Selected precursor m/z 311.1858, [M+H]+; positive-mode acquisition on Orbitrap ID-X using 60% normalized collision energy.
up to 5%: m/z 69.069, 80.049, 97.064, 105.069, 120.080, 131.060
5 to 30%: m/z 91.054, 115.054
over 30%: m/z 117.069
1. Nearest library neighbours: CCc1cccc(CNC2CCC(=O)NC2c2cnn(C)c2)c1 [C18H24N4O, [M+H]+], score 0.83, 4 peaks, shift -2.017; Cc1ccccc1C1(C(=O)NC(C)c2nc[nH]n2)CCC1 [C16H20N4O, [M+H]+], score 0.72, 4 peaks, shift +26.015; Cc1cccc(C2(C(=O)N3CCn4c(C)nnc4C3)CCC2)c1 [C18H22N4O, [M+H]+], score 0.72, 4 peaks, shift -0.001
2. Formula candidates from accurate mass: C10H26N6O3S (-0.6 ppm), C17H26O5 (+1.6 ppm), C18H22N4O (-2.7 ppm); 13 CHNOPSFCl formulas within 5 ppm
3. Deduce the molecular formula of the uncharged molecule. C18H22N4O
4. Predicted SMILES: Cc1nc(C2CCN(C(=O)C3(c4ccccc4)CC3)CC2)n[nH]1
